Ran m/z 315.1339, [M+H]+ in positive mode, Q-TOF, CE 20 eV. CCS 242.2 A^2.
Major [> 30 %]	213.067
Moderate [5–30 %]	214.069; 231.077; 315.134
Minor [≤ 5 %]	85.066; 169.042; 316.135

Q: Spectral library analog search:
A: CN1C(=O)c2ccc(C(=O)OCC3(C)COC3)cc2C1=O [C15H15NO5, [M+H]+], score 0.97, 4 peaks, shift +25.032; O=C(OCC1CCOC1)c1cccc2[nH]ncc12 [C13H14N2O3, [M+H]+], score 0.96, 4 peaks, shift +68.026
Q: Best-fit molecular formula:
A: C17H18N2O4
Q: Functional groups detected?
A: benzene ring, furan, pyrimidine
Q: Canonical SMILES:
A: O=c1c2oc3ccccc3c2ncn1CCOCC1CCCO1
